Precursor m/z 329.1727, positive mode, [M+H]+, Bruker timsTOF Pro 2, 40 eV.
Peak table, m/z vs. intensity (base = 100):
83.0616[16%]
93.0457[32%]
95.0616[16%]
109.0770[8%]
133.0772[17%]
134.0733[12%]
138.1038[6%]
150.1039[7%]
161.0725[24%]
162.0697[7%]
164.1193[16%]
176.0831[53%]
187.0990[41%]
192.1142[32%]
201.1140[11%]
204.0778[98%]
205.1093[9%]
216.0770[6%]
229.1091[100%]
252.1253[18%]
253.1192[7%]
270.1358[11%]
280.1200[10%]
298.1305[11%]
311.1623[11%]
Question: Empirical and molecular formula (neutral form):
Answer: C16H20N6O2
Question: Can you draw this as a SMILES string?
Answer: C1CC(NC(=O)c2nccc(C)n2)C(c2nccn2C)N(C)C1=O
Question: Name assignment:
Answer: 4-methyl-N-[(2R,3R)-1-methyl-2-(1-methyl-1H-imidazol-2-yl)-6-oxopiperidin-3-yl]pyrimidine-2-carboxamide
